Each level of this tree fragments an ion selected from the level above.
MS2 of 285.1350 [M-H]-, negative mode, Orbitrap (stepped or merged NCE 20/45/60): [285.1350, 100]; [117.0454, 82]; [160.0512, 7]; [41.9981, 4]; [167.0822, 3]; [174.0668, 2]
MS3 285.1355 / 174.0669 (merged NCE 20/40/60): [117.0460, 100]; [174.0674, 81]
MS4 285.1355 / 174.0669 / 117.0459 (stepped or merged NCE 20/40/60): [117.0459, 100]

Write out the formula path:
C15H17N4O2-, minus C6H9NO gives C9H8N3O-, minus C2H3NO gives C7H5N2-
- Write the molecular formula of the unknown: C15H18N4O2
- Proposed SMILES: CNC(=O)C1CCCC1NC(=O)c1ccc2[nH]ccc2n1
